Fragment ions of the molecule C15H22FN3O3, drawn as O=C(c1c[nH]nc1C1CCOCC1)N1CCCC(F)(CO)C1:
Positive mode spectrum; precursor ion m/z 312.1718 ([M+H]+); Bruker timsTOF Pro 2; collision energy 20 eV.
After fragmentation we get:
Tall (above 30% of base peak): 179.082	312.172 [C15H23FN3O3+] | Medium (5-30%): 133.076 [C8H9N2+]	134.098 [C6H13FNO+] | Short (below 5%): 114.092 [C6H12NO+]	151.087 [C8H11N2O+]	161.071 [C9H9N2O+]	282.162 [C14H21FN3O2+]
